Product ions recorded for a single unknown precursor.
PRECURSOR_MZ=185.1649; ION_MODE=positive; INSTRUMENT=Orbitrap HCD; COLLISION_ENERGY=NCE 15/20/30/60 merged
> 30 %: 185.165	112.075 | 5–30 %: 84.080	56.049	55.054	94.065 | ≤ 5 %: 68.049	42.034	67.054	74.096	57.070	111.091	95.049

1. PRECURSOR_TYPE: [M+H]+
2. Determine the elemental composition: C10H20N2O
3. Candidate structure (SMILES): CCC(C)NC(=O)C1CCNCC1
